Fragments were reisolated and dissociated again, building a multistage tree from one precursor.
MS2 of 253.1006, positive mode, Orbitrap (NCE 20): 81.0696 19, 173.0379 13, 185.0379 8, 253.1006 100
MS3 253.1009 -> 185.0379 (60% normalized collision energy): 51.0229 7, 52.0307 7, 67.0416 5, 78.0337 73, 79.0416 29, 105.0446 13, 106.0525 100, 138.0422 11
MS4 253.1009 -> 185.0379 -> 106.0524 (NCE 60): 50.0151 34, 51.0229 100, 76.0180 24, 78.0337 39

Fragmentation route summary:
C12H17N2O2S+ -(C5H8)-> C7H9N2O2S+ -(CH3O2S)-> C6H6N2+
Precursor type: [M+H-H2O]+
Give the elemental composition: C12H18N2O3S
2D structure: CS(=O)(=O)c1ccc(NCC2(O)CCCC2)nc1
